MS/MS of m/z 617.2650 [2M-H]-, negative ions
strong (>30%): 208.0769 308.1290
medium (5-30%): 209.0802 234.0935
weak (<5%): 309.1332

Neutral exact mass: 309.1365
Top-ranked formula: C19H19NO3
Please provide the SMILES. CC(NC(=O)c1ccc2c(c1)Cc1ccccc1-2)C(C)C(=O)O
Instrument: Bruker timsTOF Pro 2
Collision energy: 60 eV
CCS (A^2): 240.7
